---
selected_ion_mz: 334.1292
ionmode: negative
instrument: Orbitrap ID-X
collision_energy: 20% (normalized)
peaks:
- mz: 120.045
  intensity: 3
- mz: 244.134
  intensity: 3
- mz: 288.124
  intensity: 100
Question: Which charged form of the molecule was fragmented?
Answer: [M+HCOO]-
Question: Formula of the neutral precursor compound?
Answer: C16H19NO4
Question: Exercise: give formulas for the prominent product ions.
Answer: 288.124 C16H18NO4-, 244.134 C15H18NO2-, 120.045 C7H6NO-
Question: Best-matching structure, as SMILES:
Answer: CCOC1CC2(C1)CC2NC(=O)c1cccc(C(=O)O)c1
